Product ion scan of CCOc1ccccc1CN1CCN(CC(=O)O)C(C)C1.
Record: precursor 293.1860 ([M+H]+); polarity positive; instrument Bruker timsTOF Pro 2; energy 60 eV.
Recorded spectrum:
77.040 | 24 C6H5+
79.055 | 11 C6H7+
91.055 | 100 C7H7+
105.071 | 4 C8H9+
107.050 | 25 C7H7O+
107.086 | 2 C8H11+
115.055 | 6 C9H7+
